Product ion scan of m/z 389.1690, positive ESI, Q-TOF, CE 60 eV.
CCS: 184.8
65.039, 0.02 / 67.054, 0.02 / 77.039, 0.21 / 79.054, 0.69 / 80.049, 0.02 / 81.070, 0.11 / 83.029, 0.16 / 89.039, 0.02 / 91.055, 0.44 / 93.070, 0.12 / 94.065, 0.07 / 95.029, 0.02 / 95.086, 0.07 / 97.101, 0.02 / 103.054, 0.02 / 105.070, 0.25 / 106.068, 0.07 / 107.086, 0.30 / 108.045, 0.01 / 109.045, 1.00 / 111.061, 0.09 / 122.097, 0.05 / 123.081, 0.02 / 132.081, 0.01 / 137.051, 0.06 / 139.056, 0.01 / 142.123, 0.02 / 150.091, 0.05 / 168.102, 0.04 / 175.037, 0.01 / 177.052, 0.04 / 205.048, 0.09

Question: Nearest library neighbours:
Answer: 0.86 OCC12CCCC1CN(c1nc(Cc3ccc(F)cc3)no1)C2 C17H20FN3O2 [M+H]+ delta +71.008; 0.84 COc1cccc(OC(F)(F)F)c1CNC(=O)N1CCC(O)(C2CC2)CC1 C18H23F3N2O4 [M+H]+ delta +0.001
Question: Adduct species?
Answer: [M+H]+
Question: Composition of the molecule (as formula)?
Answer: C18H23F3N2O4
Question: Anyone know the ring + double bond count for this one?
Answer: 7
Question: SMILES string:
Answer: COc1cccc(OC(F)(F)F)c1CNC(=O)N1CC2CCC1C(CO)C2
